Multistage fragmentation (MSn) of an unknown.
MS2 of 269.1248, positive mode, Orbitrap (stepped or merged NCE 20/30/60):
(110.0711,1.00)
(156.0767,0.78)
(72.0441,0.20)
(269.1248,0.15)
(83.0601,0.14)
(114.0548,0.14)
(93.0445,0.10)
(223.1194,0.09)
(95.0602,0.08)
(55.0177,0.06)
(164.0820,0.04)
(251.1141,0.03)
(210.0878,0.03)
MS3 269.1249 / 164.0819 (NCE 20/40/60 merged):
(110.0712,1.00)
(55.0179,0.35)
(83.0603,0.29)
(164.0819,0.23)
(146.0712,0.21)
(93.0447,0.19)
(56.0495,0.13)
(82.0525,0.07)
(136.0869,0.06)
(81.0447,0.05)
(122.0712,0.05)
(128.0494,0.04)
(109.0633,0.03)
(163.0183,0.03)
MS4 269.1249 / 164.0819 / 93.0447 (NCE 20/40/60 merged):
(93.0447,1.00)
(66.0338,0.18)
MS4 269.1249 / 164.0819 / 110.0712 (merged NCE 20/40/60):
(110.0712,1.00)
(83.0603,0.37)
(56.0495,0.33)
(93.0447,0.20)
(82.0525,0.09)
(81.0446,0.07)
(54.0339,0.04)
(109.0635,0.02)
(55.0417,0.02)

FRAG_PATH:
C11H17N4O4+, minus C3H7NO3 gives C8H10N3O+, minus C3H5NO gives C5H5N2+
C11H17N4O4+, minus C3H7NO3 gives C8H10N3O+, minus C3H2O gives C5H8N3+
ADDUCT	[M+H]+
FORMULA	C11H16N4O4
SMILES	CC(=O)NCCC(=O)NC(Cc1cnc[nH]1)C(=O)O
NAME	Acetylcarnosine
